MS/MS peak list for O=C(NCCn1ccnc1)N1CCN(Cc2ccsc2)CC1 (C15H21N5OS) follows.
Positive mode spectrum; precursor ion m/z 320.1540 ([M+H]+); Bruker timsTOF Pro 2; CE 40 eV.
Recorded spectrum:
97.0109	100	C5H5S+
113.0714	6	C5H9N2O+
154.0987	13	C7H12N3O+
156.1138	2	C7H14N3O+
252.1173	21	C12H18N3OS+
254.1147	2
